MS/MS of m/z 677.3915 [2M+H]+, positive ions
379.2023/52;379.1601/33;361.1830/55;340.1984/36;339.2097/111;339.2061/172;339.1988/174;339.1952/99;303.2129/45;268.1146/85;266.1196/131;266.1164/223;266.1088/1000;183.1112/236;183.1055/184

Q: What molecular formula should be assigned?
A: C14H25F3N4O2
Q: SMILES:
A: CC(C)(C)NC(=O)CNC(=O)N1CCN(CC(F)(F)F)C(C)C1
Q: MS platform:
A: Bruker timsTOF Pro 2
Q: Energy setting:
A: 40 eV
